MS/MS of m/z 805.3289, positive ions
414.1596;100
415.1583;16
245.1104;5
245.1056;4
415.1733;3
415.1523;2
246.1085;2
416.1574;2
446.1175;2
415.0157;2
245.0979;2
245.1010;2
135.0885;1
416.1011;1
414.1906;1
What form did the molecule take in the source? [2M+Na]+. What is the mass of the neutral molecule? 391.1696. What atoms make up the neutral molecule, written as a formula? C23H22FN3O2. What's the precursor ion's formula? C46H44F2N6NaO4+. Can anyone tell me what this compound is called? 2-fluoro-N-{1-[2-(quinolin-8-yl)acetyl]piperidin-4-yl}benzamide. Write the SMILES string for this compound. c1ccc2cccc(CC(=O)N3CCC(NC(=O)c4ccccc4F)CC3)c2n1. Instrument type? Bruker timsTOF Pro 2. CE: 60 eV. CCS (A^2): 276.0.
